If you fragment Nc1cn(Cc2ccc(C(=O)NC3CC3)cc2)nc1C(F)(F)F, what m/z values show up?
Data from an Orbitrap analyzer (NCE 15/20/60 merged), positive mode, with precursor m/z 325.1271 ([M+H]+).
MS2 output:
325.1266 (3, C15H16F3N4O+), 268.0690 (100, C12H9F3N3O+), 240.0744 (3, C11H9F3N3+), 220.0685 (2, C11H8F2N3+), 174.0911 (5, C11H12NO+), 170.0714 (5, C10H8N3+), 146.0960 (3, C10H12N+), 143.0729 (5), 118.0412 (26), 105.0334 (8, C7H5O+), 95.0490 (4), 90.0463 (34), 89.0384 (12, C7H5+), 66.0462 (2)
